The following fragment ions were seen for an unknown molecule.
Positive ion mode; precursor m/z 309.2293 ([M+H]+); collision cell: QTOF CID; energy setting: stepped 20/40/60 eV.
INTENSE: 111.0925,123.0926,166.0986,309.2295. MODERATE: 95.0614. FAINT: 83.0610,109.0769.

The [M+H]+ assignment implies a neutral mass of 309.2293 - 1.0073 = 308.2220 Da.
Filtering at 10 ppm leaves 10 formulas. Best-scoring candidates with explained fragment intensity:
C9H28N10S +0.4 ppm, 24%
C16H28N4O2 +2.6 ppm, 100%
C11H26F2N8 -9.2 ppm, 24%
C16H28N4O2 (+2.6 ppm, RDBE 5) gives the best fit to the product ions.
Going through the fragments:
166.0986 C8H12N3O+, loss of C8H17NO
123.0926 C7H11N2+, loss of C9H18N2O2
111.0925 C6H11N2+, loss of C10H18N2O2
109.0769 C6H9N2+, loss of C10H20N2O2
95.0614 C5H7N2+, loss of C11H22N2O2
Fragment-to-structure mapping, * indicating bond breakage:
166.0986 *C(=O)NCc1cn(C)nc1CC
123.0926 *Cc1cn(C)nc1CC
111.0925 *c1cn(C)nc1CC
109.0769 *c1cn(C)nc1CC
These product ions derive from CCc1nn(C)cc1CNC(=O)NC1CC(C)(C)OC1(C)C, molecular formula C16H28N4O2.
